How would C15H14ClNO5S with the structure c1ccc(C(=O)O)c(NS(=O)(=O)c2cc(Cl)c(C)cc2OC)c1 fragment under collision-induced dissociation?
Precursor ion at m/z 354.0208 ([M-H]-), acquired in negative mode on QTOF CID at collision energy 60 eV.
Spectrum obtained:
90.0355:15[C6H4N-] 91.0432:65[C6H5N-] 92.0510:100[C6H6N-] 140.0024:2 155.9967:3 156.0014:3 178.0650:8 194.0601:33 195.0678:11 214.0394:5 214.0469:3 230.0388:32 278.0033:2[C13H9ClNO2S-] 294.0011:3[C13H9ClNO3S-]
CCS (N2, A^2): 173.4
